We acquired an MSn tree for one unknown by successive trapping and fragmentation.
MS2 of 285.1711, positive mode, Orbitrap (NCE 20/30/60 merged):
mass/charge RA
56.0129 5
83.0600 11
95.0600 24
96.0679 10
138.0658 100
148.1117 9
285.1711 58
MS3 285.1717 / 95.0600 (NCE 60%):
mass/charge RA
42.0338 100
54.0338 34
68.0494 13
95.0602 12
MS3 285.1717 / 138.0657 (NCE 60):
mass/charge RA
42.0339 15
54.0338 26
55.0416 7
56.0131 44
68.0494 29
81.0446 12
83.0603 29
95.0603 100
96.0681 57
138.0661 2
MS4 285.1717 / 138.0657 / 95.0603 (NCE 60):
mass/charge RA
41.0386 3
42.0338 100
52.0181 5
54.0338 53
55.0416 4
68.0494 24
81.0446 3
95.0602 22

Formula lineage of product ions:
C16H21N4O+, minus C11H14N2O gives C5H7N2+
C16H21N4O+, minus C10H13N gives C6H8N3O+, minus CHNO gives C5H7N2+
adduct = [M+H]+
formula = C16H20N4O
smiles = Cn1cncc1CNC(=O)N1CCC(c2ccccc2)C1
